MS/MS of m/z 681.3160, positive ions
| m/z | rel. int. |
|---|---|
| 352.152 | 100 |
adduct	[2M+Na]+
formula	C19H23NO4
fragments	352.152 C19H23NNaO4+
instrument	Bruker timsTOF Pro 2
collision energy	20/40/60 eV combined
ccs	270.0
